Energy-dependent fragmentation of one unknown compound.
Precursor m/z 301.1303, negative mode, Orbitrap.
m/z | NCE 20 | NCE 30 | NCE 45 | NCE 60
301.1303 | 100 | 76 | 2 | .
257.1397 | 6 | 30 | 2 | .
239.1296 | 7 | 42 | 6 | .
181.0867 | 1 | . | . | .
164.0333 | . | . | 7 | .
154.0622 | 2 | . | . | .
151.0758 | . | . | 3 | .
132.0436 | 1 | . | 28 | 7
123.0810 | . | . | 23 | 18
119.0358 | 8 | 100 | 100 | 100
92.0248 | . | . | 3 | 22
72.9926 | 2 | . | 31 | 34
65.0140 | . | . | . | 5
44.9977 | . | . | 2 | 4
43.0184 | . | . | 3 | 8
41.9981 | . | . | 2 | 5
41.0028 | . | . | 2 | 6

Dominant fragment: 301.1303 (C15H17N4O3-) at low energy, 119.0358 (C5H3N4-) at high energy.
1. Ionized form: [M-H]-
2. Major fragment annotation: 257.1397 C14H17N4O-; 239.1296 C14H15N4-; 132.0436 C6H4N4-; 123.0810 C8H11O-; 119.0358 C5H3N4-; 92.0248 C4H2N3-; 72.9926 C2HO3-
3. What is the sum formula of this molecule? C15H18N4O3
4. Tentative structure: N#Cc1cncnc1N1CCC(C2CCC(C(=O)O)O2)CC1
